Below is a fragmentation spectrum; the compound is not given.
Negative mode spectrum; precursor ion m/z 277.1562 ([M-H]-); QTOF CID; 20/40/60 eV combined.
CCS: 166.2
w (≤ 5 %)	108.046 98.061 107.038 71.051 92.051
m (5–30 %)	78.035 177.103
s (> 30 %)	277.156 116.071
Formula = C15H22N2O3
Smiles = CC(C)C(O)C(=O)NC1CCCOC1c1ccncc1
